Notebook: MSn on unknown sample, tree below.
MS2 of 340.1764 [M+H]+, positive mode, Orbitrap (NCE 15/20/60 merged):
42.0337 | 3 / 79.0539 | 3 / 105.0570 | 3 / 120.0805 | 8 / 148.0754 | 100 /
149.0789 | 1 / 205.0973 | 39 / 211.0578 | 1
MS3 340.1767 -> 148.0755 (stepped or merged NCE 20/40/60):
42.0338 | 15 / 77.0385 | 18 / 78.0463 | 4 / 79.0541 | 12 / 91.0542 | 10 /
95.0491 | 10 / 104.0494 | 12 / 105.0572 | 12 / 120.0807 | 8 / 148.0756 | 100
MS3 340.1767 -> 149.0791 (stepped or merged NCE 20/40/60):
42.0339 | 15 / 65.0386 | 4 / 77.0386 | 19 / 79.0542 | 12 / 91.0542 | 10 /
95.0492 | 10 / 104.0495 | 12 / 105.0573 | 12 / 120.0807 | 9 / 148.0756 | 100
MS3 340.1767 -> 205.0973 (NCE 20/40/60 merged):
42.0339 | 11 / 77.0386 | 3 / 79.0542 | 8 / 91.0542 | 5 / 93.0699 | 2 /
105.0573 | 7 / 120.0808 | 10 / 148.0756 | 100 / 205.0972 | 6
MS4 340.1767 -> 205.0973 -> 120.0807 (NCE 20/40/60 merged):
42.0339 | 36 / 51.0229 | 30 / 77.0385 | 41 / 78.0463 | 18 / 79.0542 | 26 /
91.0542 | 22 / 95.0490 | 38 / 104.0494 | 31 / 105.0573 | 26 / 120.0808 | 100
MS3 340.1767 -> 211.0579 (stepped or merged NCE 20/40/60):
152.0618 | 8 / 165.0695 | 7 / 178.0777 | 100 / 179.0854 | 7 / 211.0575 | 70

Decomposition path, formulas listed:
C18H22N5O2+ -(C9H12N4O)-> C9H10NO+
Q: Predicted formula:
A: C18H21N5O2
Q: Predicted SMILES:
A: CCn1cccc1-c1noc(CNC(=O)c2ccc(N(C)C)cc2)n1
